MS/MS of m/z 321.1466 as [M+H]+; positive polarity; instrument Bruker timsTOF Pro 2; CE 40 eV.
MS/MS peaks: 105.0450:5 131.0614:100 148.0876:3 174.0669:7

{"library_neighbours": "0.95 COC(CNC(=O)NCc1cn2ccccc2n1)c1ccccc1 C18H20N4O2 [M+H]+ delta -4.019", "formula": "C17H16N6O", "fragments": "174.0669 C9H8N3O+; 131.0614 C8H7N2+", "groups": "urea, pyridine, imidazole", "smiles": "O=C(NCc1cn2ccccc2n1)NCc1cn2ccccc2n1", "name": "1,3-bis({imidazo[1,2-a]pyridin-2-yl}methyl)urea"}
